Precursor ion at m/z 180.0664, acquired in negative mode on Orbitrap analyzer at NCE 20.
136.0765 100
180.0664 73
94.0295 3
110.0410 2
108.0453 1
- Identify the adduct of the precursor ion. [M-H]-
- Candidate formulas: C7H13F2NS (0.0 ppm), C9H11NO3 (-1.2 ppm), C4H12ClN5O (+3.5 ppm)
- So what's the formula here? C9H11NO3
- Major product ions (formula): 136.0765 C8H10NO-
- Structure, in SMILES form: CC(C)c1ccc(C(=O)O)c(=O)[nH]1
